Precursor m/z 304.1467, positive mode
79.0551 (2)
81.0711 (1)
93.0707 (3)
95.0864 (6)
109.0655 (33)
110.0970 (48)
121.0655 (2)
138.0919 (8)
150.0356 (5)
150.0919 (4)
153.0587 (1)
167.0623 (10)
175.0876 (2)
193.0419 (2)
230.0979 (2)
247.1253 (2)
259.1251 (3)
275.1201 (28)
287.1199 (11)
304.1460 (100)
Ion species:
[M+H]+
Formula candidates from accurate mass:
C16H18FN3O2 (+3.7 ppm), C11H16F3N7 (-8.3 ppm), C11H21N5O3S (+9.6 ppm); 29 CHNOPSFCl formulas within 10 ppm
Q: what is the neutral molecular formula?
C16H18FN3O2
Main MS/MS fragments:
287.1199 C16H16FN2O2+, 275.1201 C15H16FN2O2+, 110.0970 C7H12N+
Double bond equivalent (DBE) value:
9
Propose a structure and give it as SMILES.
O=C(NCc1noc2ccc(F)cc12)C1NCC12CCCC2
Identified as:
N-[(5-fluoro-1,2-benzoxazol-3-yl)methyl]-2-azaspiro[3.4]octane-1-carboxamide
Instrument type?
Bruker timsTOF Pro 2
CE:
20 eV
